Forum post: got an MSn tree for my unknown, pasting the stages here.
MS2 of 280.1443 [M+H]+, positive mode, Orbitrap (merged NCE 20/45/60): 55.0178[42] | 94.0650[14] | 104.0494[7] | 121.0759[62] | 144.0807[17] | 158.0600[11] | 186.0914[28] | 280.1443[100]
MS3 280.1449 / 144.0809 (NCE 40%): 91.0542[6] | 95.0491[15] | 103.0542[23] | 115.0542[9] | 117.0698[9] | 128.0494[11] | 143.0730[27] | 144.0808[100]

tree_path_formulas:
C17H18N3O+, minus C7H8N2O gives C10H10N+
Question: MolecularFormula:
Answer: C17H17N3O
Question: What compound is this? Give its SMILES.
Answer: Cn1cc(C(=O)C2CCc3nc[nH]c3C2)c2ccccc21
Question: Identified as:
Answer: Ramosetron
